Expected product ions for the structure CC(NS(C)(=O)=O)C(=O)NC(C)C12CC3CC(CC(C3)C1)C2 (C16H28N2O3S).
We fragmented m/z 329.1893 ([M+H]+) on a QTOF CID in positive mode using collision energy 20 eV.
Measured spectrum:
81.0702   5%
122.0278   8%
139.0548   3%
163.1489   100%
167.0493   58%
169.0459   4%
329.1898   61%
